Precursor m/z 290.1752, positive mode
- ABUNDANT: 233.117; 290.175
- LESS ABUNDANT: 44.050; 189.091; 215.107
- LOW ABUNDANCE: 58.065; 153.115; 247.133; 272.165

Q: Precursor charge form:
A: [M+H]+
Q: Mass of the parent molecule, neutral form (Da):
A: 289.1678
Q: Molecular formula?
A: C17H23NO3
Q: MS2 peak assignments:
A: 233.117 C14H17O3+, 189.091 C12H13O2+, 44.050 C2H6N+
Q: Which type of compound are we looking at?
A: Alkaloids and derivatives > Amaryllidaceae alkaloids
Q: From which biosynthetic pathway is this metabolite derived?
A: Alkaloids / Tyrosine alkaloids
Q: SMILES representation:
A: COc1ccc2c3c1OC1CC(O)CCC31CCN(C)C2
Q: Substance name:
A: Lycoramine
Q: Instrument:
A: Orbitrap ID-X
Q: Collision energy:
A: 20% (normalized)
